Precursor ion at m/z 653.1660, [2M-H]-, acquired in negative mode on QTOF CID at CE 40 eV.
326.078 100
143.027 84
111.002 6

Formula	C14H15F2N3O2S
Precursor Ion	C28H29F4N6O4S2-
Fragments	326.078 C14H14F2N3O2S-; 111.002 C4H3N2S-
Smiles	O(C)Cc1csc(NC(=O)NCCc2ccc(F)c(F)c2)n1
